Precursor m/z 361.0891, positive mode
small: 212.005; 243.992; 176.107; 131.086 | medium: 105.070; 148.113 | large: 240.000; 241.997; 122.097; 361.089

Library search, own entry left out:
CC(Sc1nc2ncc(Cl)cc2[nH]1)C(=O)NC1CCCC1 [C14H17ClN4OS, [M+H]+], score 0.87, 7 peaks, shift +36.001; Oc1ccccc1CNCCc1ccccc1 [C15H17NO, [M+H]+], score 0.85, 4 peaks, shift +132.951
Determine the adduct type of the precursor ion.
[M+H]+
If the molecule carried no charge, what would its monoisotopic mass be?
360.0812
Candidate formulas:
C14H17F5O3S (-0.1 ppm), C13H18FN4O3PS (-0.8 ppm), C17H17ClN4OS (+1.8 ppm), C15H10F2N6O3 (+9.9 ppm); 134 CHNOPSFCl formulas within 10 ppm
Based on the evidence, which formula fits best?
C17H17ClN4OS
Which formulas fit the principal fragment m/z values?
240.000 C9H7ClN3OS+, 212.005 C8H7ClN3S+, 148.113 C10H14N+, 122.097 C8H12N+, 105.070 C8H9+
Rings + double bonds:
11
Can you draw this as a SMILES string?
CC(Sc1nc2cc(Cl)cnc2[nH]1)C(=O)NCCc1ccccc1
Instrument:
Bruker timsTOF Pro 2
Which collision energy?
20 eV
Collision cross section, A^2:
184.7
